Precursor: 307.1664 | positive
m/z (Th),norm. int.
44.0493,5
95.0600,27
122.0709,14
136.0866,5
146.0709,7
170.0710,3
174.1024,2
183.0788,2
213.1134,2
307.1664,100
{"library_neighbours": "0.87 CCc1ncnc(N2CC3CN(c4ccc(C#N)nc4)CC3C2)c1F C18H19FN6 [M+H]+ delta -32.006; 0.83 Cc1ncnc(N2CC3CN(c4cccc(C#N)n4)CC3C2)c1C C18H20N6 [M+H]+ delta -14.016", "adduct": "[M+H]+", "neutral_mass": "306.1593", "formula": "C17H18N6", "rdbe": "12", "smiles": "Cc1cncnc1N1CC2CN(c3cccnc3C#N)CC2C1", "instrument": "Orbitrap ID-X", "collision_energy": "merged NCE 20/60"}
